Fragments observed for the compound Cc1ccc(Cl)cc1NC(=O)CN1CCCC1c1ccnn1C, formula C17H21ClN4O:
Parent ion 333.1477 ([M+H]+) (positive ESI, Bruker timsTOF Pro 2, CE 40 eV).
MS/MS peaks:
82.0661/16.3; 83.0612/4.8; 91.0553/2.0; 93.0582/2.6; 94.0660/9.5; 95.0612/28.0; 106.0657/2.1; 108.0817/6.1; 120.0689/4.6; 123.0925/13.9; 133.0772/9.9; 135.0926/100.0; 154.0430/29.7; 164.1190/14.4; 194.0733/4.5; 251.0952/14.0
CCS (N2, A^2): 176.8
